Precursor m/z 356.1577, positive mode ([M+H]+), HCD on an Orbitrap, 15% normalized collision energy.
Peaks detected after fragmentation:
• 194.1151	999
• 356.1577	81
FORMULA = C17H20F3N3O2
GROUPS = phenol, tertiary amine, benzene ring, trifluoromethyl
SMILES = CN(Cc1nnc(-c2ccccc2O)o1)C1CCC(C(F)(F)F)CC1
